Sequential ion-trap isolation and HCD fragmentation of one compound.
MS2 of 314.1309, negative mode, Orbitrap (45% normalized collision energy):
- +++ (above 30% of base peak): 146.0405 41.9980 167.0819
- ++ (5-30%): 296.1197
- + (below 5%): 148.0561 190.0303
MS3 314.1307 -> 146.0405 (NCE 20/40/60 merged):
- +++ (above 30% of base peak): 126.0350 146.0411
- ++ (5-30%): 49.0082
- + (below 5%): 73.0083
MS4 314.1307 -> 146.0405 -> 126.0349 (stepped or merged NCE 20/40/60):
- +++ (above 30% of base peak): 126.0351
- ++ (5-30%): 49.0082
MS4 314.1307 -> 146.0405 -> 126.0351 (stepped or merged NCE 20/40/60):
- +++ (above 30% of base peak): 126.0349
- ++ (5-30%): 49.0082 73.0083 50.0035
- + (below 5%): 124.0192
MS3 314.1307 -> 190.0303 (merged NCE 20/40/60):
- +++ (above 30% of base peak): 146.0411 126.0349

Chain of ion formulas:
C17H17FN3O2- -(C8H12N2O2)-> C9H5FN- -(FH)-> C9H4N-
C17H17FN3O2- -(C8H12N2O2)-> C9H5FN- -(FH)-> C9H4N-
{"adduct": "[M-H]-", "formula": "C17H18FN3O2", "smiles": "C(=O)(NC1(C(N)=O)CCCCC1)c1cnc2ccc(F)cc2c1"}
